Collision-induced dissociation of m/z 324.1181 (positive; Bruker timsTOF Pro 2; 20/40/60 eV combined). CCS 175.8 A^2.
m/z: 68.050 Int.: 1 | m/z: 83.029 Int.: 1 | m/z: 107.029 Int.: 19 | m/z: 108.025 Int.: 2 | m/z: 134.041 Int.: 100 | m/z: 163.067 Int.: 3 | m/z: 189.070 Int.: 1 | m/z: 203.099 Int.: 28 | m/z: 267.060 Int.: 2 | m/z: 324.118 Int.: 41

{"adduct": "[M+H]+", "formula": "C15H18FN3O2S", "fragments": "203.099 C12H12FN2+; 163.067 C9H8FN2+; 134.041 C8H5FN+; 107.029 C7H4F+", "smiles": "N#Cc1ccc(CN2CCC(S(=O)(=O)NC3CC3)C2)c(F)c1"}
